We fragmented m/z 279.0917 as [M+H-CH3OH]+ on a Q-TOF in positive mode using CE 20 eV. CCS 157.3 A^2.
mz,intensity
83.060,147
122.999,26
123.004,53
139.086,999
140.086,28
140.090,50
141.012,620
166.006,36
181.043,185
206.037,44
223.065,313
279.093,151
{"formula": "C13H18N4O3S", "smiles": "CCc1nc(C(C)(C)NC(=O)c2scnc2COC)no1"}
